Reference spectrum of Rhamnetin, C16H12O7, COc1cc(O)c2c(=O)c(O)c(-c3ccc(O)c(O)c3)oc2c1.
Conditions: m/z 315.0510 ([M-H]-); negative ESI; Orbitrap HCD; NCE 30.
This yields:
* 121.029(0.24)
* 149.024(0.02)
* 165.019(1.00)
* 193.013(0.15)
* 287.055(0.07)
* 300.026(0.18)
* 315.050(0.38)
